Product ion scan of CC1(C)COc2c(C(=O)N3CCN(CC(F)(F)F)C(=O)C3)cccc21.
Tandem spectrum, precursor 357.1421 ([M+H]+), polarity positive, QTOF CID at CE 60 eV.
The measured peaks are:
s over 30%: 133.0288 [C8H5O2+] 175.0757 [C11H11O2+]
m 5 to 30%: 105.0338 [C7H5O+] 91.0549 77.0395 147.0447
w up to 5%: 132.0579 117.0694 [C9H9+] 119.0856 [C9H11+] 131.0489 [C9H7O+] 128.0614 [C10H8+]
Ion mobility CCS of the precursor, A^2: 180.8
